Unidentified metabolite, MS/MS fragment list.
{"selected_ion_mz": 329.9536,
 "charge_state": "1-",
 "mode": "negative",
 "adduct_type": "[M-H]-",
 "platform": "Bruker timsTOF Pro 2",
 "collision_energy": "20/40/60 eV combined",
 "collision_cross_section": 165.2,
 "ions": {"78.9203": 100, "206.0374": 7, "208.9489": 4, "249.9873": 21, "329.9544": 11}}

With [M-H]- as the ion type, we get M = 329.9536 + 1.0073 = 330.9609.
Elemental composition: C12H11BrClNO3, -0.6 ppm, RDBE 7.
So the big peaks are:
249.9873 C11H9BrNO-, loss of CHClO2
208.9489 C8H4BrNO-, loss of C4H6ClO2
206.0374 C11H9ClNO-, loss of CHBrO2
78.9203 Br-, loss of C12H10ClNO3; bromide
Fragment-to-structure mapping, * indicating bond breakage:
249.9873 *CN(C(=O)c1cc(*)cc(Br)c1)C1CC1
206.0374 *CN(C(=O)c1cc(*)cc(Cl)c1)C1CC1
Conclusion: 2-[1-(3-bromo-5-chlorophenyl)-N-cyclopropylformamido]acetic acid, C12H11BrClNO3, O=C(O)CN(C(=O)c1cc(Cl)cc(Br)c1)C1CC1.
